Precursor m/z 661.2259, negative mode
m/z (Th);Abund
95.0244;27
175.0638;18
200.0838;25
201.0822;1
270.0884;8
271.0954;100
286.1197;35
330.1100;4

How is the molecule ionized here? [2M-H]-
Deduce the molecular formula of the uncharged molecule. C16H17N3O5
What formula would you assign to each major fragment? 330.1100 C16H16N3O5-; 286.1197 C15H16N3O3-; 270.0884 C14H12N3O3-; 200.0838 C11H10N3O-; 95.0244 C4H3N2O-
Annotation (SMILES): COC(C)(C(=O)O)C(=O)Nc1cccc(Cn2cccnc2=O)c1
MS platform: Bruker timsTOF Pro 2
Collision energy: 40 eV
Collision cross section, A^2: 238.9
